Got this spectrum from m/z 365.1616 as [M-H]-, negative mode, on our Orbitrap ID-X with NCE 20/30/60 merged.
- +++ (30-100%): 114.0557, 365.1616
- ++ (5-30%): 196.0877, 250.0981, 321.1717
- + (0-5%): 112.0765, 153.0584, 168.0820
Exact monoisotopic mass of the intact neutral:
366.1692
What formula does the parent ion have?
C20H21N4O3-
Assign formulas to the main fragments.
321.1717 C19H21N4O-, 250.0981 C15H12N3O-, 196.0877 C12H10N3-, 114.0557 C5H8NO2-
Label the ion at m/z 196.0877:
C12H10N3-
Annotated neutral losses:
CO2 (carbon dioxide) to 321.1717
Provide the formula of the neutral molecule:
C20H22N4O3
What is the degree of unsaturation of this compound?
12
Can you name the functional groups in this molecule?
carboxylic acid; amide; benzene ring; pyrrolidine; pyrazole; pyrimidine
Best-matching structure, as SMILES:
c12nc(C)c(CCC(=O)N3CCCC3C(=O)O)c(C)n1nc1ccccc12
